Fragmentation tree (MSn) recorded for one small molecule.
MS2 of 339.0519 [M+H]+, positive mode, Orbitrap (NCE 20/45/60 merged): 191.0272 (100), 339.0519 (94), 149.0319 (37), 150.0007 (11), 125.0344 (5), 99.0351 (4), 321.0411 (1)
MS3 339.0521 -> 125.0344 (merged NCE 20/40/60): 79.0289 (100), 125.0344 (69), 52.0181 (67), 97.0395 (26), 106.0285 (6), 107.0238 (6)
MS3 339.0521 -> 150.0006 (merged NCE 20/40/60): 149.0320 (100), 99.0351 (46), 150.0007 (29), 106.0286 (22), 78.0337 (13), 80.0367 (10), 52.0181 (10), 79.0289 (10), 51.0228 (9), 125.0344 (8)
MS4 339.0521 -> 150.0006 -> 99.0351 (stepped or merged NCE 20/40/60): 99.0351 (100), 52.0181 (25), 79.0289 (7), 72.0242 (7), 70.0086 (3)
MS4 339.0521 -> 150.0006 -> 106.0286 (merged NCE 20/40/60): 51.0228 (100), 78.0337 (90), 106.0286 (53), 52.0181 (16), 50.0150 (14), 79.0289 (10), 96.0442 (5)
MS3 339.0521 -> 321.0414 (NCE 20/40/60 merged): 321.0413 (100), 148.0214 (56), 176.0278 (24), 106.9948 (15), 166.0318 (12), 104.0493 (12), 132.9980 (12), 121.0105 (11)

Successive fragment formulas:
C14H10F3N4OS+ -(H2O)-> C14H8F3N4S+
formula: C14H9F3N4OS
smiles: s1c(C)nc2cc(NC(=O)c3nccc(C(F)(F)F)n3)ccc12
